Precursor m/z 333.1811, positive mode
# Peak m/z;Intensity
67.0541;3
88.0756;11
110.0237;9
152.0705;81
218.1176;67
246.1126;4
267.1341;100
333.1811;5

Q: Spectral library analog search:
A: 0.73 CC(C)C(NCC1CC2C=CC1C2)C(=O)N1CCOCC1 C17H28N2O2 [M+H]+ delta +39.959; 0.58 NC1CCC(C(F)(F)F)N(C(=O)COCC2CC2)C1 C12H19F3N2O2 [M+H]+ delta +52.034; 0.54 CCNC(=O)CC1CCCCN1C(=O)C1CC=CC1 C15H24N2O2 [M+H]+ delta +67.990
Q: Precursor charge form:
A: [M+H]+
Q: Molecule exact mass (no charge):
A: 332.1736
Q: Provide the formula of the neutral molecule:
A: C18H24N2O4
Q: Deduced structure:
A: CCCC(C(=O)N1CCOCC1)N1C(=O)C2C3C=CC(C3)C2C1=O
Q: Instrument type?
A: Orbitrap ID-X
Q: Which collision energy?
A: NCE 30%
